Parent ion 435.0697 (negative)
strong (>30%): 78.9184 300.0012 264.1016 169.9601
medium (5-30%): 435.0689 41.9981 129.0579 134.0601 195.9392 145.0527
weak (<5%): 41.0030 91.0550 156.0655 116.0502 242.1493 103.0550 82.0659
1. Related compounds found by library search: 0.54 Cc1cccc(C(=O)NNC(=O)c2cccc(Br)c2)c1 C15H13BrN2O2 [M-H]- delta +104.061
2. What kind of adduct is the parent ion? [M-H]-
3. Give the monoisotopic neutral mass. 436.0786
4. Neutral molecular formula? C23H21BrN2O2
5. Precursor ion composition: C23H20BrN2O2-
6. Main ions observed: 300.0012 C15H11BrNO-; 264.1016 C17H14NO2-; 195.9392 C7H3BrNO-; 169.9601 C6H5BrN-; 134.0601 C8H8NO-; 129.0579 C9H7N-; 78.9184 Br-; 41.9981 CNO-
7. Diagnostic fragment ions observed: 78.9184 = bromide, 41.9981 = cyanate
8. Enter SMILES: Cc1ccc(C(=O)NC(Cc2ccccc2)C(=O)Nc2ccc(Br)cc2)cc1
9. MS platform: Orbitrap ID-X, MSn scans merged into one pseudo-MS2
10. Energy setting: stepped or merged NCE 20/30/40/60
